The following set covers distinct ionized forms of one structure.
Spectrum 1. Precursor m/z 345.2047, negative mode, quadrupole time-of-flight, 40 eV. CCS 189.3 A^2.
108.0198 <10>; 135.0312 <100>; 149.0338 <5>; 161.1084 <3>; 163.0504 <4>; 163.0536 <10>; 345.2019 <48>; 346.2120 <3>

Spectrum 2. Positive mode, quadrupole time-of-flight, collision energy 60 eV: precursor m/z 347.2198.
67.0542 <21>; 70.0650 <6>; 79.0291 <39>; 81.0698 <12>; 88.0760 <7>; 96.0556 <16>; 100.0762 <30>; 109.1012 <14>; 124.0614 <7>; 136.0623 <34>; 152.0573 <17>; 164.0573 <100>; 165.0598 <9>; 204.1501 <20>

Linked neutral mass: 346.2120 from 345.2047 as [M-H]-, 346.2125 from 347.2198 as [M+H]+
Best-fit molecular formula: C17H26N6O2
Write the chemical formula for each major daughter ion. from the [M+H]+ precursor, 164.0573 C6H6N5O+, 152.0573 C5H6N5O+, 136.0623 C5H6N5+, 100.0762 C5H10NO+, 67.0542 C5H7+
What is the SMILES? O=c1[nH]nc2ccc(NCC3(CN4CCOCC4)CCCCC3)nn12
